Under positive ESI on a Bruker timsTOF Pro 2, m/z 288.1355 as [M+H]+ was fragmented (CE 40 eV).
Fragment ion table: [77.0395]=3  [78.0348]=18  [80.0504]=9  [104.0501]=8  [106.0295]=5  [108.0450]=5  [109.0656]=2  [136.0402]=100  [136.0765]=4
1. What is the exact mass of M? 287.1270
2. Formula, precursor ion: C15H18N3O3+
3. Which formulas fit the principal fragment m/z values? 136.0765 C8H10NO+, 136.0402 C7H6NO2+, 108.0450 C6H6NO+, 106.0295 C6H4NO+, 104.0501 C7H6N+, 80.0504 C5H6N+, 78.0348 C5H4N+, 77.0395 C6H5+
4. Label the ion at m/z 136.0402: C7H6NO2+
5. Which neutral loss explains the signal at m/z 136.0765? C7H8N2O2
6. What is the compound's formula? C15H17N3O3
7. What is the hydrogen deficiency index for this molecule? 9
8. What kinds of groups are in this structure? amide, methoxy, pyridine
9. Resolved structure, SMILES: COCCc1ccnc(NC(=O)c2cccnc2OC)c1
